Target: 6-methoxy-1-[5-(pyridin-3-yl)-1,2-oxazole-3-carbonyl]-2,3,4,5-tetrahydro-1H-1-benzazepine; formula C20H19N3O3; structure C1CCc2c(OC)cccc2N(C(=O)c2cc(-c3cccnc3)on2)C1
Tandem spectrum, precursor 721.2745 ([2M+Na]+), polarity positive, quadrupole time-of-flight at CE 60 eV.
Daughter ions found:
109.0643	50	C7H9O+
118.0657	48	C8H8N+
160.0493	48
162.0555	488	C9H8NO2+
162.0924	42	C10H12NO+
163.0519	43
290.1288	32	C18H16N3O+
372.1327	999	C20H19N3NaO3+
